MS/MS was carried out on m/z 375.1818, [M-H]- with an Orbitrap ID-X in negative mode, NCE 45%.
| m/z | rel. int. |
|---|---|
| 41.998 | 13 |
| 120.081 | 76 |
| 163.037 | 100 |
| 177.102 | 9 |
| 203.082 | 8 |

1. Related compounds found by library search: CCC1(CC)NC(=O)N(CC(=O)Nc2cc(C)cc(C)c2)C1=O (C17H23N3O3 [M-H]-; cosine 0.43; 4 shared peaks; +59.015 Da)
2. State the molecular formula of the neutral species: C22H24N4O2
3. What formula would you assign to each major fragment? 177.102 C10H13N2O-; 163.037 C7H5N3O2-; 120.081 C8H10N-; 41.998 CNO-
4. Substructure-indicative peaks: 41.998 = cyanate
5. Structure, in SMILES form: Cc1cccc(C)c1NC(=O)CNC(=O)c1cnn(Cc2ccccc2)c1C
